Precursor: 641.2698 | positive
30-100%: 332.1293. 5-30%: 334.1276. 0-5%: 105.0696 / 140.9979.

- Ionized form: [2M+Na]+
- Formula: C16H23NO3S
- Putative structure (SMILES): CCCN(C(=O)Cc1ccccc1C)C1CCS(=O)(=O)C1
- Which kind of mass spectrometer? Bruker timsTOF Pro 2
- Which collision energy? 60 eV
- CCS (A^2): 238.9
